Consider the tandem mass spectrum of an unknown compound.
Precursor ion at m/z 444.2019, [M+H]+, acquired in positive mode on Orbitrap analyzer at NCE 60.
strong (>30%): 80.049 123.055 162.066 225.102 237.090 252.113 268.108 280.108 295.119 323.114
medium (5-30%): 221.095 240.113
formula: C25H25N5O3
smiles: C1Cc2c(nc3cc(-c4ccc(OC)cc4)[nH]n3c2=O)CN1C(=O)Nc1ccc(C)cc1C
